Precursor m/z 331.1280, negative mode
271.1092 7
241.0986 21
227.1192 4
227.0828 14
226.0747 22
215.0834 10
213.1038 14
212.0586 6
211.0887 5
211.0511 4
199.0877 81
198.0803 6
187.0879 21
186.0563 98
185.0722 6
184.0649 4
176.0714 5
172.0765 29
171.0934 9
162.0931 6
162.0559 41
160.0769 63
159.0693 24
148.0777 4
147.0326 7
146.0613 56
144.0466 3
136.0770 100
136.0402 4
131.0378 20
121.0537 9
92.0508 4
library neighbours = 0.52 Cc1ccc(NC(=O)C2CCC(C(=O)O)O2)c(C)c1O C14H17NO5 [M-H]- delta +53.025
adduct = [M-H]-
formula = C15H19F3N2O3
fragments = 199.0877 C12H11N2O-, 186.0563 C11H8NO2-, 172.0765 C11H10NO-, 162.0559 C9H8NO2-, 160.0769 C10H10NO-, 159.0693 C10H9NO-, 146.0613 C9H8NO-, 136.0770 C8H10NO-
groups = amide, phenol, tertiary amine, benzene ring, morpholine, trifluoromethyl
name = N-(5-ethyl-2-hydroxyphenyl)-4-(2,2,2-trifluoroethyl)morpholine-3-carboxamide
smiles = CCc1ccc(O)c(NC(=O)C2COCCN2CC(F)(F)F)c1
instrument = Bruker timsTOF Pro 2
collision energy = 40 eV
ccs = 175.3
